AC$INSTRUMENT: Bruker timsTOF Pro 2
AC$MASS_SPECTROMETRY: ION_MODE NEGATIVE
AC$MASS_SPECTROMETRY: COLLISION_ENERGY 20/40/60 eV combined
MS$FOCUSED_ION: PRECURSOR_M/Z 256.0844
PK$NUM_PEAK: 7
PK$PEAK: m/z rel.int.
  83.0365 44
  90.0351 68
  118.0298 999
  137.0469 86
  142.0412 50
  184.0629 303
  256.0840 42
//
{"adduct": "[M-H]-", "candidate_formulas": "C12H11N5O2 (+1.6 ppm), C9H12FN5O3 (-2.9 ppm), C8H19NO6S (-6.3 ppm), C7H11F4N5O (+6.6 ppm); 18 CHNOPSFCl formulas within 10 ppm", "formula": "C12H11N5O2", "fragments": "137.0469 C5H5N4O-; 118.0298 C7H4NO-; 90.0351 C6H4N-; 83.0365 C2H3N4-", "smiles": "CC(Oc1ccc(C#N)cc1)C(=O)Nc1nnc[nH]1"}
